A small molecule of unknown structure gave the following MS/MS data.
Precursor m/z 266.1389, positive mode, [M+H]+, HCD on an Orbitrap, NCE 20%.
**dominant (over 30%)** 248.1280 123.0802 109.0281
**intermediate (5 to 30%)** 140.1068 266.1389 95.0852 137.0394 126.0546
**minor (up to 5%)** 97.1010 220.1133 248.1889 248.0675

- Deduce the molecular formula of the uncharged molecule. C14H19NO4
- Molecular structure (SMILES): Cc1occc1C(=O)NC1CCCCCC1C(=O)O
